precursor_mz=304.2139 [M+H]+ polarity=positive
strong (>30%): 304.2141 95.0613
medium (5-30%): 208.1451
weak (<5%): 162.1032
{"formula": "C16H25N5O", "precursor_ion": "C16H26N5O+", "rdbe": "7", "smiles": "CCOCC1CN(Cc2cnn(C)c2)CC1c1cnn(C)c1", "instrument": "Bruker timsTOF Pro 2", "collision_energy": "20 eV", "ccs": "175.9"}
